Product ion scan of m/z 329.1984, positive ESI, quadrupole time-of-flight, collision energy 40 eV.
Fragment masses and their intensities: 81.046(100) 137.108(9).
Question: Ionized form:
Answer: [M+H]+
Question: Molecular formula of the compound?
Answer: C18H24N4O2
Question: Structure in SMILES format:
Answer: c12cc(CCOC)ccc1oc(NCc1cnn(C(C)(C)C)c1)n2
